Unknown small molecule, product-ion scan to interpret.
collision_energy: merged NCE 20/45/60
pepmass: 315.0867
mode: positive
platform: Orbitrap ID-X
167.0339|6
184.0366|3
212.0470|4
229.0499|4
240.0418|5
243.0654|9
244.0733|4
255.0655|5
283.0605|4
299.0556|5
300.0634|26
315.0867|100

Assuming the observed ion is [M+H]+, M is 315.0867 - 1.0073 = 314.0794 Da.
Tolerance 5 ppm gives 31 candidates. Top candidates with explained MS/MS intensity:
C8H16FN4O6P +0.9 ppm, 87%
C10H14N6O4S -1.0 ppm, 84%
C17H14O6 +1.2 ppm, 100%
C15H16F2O3S +1.9 ppm, 95%
C9H18N2O8S +3.3 ppm, 83%
Taking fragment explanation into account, C17H14O6 ranks highest (+1.2 ppm; RDBE 11).
Going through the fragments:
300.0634 C16H12O6+, loss of a methyl radical (CH3)
299.0556 C16H11O6+, loss of CH4
283.0605 C16H11O5+, loss of methanol (CH4O)
255.0655 C15H11O4+, loss of C2H4O2
243.0654 C14H11O4+, loss of C3H4O2
240.0418 C14H8O4+, loss of C3H7O2
Interpreted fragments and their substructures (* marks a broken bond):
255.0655 *c1ccc(-c2coc3cc(O)c(*)cc3c2=O)cc1O
Top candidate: Odoratin, C17H14O6, SMILES COc1ccc(-c2coc3cc(O)c(OC)cc3c2=O)cc1O
Structural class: O-methylated isoflavonoids
Most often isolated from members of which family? Fabaceae
